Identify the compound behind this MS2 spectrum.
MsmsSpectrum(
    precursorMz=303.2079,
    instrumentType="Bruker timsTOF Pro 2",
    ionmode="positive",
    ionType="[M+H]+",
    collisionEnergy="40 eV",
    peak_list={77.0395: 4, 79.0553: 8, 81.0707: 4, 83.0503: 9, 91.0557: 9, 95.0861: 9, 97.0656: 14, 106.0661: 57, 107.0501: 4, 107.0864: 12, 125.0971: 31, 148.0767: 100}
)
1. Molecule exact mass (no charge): 302.1994
2. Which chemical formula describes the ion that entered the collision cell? C18H27N2O2+
3. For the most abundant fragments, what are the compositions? 148.0767 C9H10NO+, 125.0971 C8H13O+, 106.0661 C7H8N+
4. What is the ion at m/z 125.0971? C8H13O+
5. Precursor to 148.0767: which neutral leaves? C9H17NO
6. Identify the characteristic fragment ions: 91.0557 = benzyl/tropylium, 77.0395 = phenyl
7. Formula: C18H26N2O2
8. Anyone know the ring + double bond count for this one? 7
9. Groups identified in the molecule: amide; tertiary amine; benzene ring
10. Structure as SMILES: C(c1cccc(NC(C)=O)c1)N(C)C1C2CCOC2C1(C)C
